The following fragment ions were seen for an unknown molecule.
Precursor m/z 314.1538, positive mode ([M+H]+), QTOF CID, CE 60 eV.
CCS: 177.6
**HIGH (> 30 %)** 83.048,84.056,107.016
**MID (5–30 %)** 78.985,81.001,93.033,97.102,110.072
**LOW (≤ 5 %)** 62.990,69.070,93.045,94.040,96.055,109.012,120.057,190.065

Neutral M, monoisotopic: 313.1460. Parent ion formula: C14H24N3O3S+. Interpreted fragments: 110.072 C5H8N3+; 107.016 C3H7O2S+; 97.102 C7H13+; 93.033 C6H5O+; 84.056 C3H6N3+; 83.048 C5H7O+; 81.001 CH5O2S+; 78.985 CH3O2S+. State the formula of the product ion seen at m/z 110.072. C5H8N3+. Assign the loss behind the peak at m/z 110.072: C9H16O3S. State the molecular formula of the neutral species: C14H23N3O3S. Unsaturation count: 5. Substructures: amide, pyrazole. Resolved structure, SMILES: CS(=O)(=O)CCn1ccc(NC(=O)C2CCCCCC2)n1. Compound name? N-[1-(2-methanesulfonylethyl)-1H-pyrazol-3-yl]cycloheptanecarboxamide.
